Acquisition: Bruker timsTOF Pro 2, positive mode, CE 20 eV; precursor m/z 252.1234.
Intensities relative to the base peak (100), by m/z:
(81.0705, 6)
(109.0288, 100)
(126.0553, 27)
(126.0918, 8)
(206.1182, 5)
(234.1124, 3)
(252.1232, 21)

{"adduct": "[M+H]+", "candidate_formulas": "C13H17NO4 (+1.5 ppm), C8H18ClN5O2 (+4.9 ppm), C11H14FN5O (-8.4 ppm); 9 CHNOPSFCl formulas within 10 ppm", "formula": "C13H17NO4", "fragments": "206.1182 C12H16NO2+, 126.0918 C7H12NO+, 126.0553 C6H8NO2+, 109.0288 C6H5O2+, 81.0705 C6H9+", "groups": "carboxylic acid; amide; furan", "smiles": "Cc1occc1C(=O)NC1CCC(C(=O)O)CC1", "name": "4-(2-methylfuran-3-amido)cyclohexane-1-carboxylic acid"}
